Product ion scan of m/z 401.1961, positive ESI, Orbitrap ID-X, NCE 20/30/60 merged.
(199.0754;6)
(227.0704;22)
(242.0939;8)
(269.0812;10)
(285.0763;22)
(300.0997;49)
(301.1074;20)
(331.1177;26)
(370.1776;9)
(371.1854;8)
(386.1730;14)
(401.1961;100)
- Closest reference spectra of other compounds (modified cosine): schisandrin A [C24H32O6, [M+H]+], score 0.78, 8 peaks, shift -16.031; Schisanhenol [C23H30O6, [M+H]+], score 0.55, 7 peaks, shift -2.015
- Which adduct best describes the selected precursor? [M+H]+
- Neutral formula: C23H28O6
- Precursor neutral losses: CH3 (a methyl radical) to 386.1730, CH2O (formaldehyde) to 371.1854
- Calculate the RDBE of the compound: 10
- Ontology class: Phenylpropanoids and polyketides > Tannins > Hydrolyzable tannins
- Biosynthetic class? Shikimates and Phenylpropanoids > Lignans
- 2D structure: COc1cc2c(c(OC)c1OC)-c1c(cc3c(c1OC)OCO3)CC(C)C(C)C2
- What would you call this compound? Schisandrin B
